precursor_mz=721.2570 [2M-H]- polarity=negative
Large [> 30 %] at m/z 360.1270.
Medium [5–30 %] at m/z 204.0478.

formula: C19H20FNO5
precursor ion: C38H39F2N2O10-
instrument: Bruker timsTOF Pro 2
collision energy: 40 eV
ccs: 257.1
